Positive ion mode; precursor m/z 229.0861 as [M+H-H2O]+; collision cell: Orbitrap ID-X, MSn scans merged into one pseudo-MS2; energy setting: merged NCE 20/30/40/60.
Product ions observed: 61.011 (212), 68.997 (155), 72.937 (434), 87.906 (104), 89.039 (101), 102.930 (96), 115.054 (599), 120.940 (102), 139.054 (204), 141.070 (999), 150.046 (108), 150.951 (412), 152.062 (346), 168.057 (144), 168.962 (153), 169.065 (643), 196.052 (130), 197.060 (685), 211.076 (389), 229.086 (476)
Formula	C14H14O4
Groups	lactone; alcohol; methoxy; benzene ring
Smiles	COC1=CC(=O)OC(C=Cc2ccccc2)C1O
Name	(2S,3S)-3-hydroxy-4-methoxy-2-[(E)-2-phenylethenyl]-2,3-dihydropyran-6-one
